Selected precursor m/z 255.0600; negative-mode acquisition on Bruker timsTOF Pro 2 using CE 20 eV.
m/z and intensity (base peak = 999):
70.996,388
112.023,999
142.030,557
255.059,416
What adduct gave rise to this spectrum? [M-H]-
What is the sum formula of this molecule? C14H12N2OS
Structural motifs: amide; benzene ring; thiazole; alkyne
Predicted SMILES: C#Cc1cccc(NC(=O)c2sc(C)nc2C)c1
